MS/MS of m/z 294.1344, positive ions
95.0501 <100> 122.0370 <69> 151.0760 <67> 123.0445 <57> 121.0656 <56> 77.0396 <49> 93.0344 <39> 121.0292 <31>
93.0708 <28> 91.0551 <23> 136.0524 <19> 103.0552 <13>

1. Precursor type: [M+H]+
2. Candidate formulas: C15H19NO5 (+2.7 ppm), C9H20N5O4P (+6.3 ppm), C15H20ClN3O (-8.1 ppm); 23 CHNOPSFCl formulas within 10 ppm
3. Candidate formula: C15H19NO5
4. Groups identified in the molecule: carboxylic acid; amide; methoxy; benzene ring
5. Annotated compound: 2-cyclopropyl-2-[2-(2-methoxyphenoxy)propanamido]acetic acid
6. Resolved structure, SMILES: OC(=O)C(NC(=O)C(C)Oc1ccccc1OC)C1CC1
7. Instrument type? Bruker timsTOF Pro 2
8. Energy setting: 40 eV
9. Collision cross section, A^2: 166.3
